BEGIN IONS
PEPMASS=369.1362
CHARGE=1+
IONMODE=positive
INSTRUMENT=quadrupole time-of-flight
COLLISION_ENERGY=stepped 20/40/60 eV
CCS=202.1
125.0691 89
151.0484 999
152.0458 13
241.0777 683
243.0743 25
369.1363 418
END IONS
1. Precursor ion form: [M+Na]+
2. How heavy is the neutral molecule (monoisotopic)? 346.1463
3. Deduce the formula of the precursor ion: C17H22N4NaO2S+
4. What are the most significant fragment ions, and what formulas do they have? 241.0777 C12H14N2NaS+; 151.0484 C5H8N2NaO2+; 125.0691 C4H10N2NaO+
5. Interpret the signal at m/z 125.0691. C4H10N2NaO+
6. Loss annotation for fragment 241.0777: C5H8N2O2
7. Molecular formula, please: C17H22N4O2S
8. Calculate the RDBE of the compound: 9
9. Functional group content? amide; urea; benzene ring; thiazole
10. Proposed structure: CC(=O)NCCNC(=O)Nc1nc(C)c(Cc2cccc(C)c2)s1
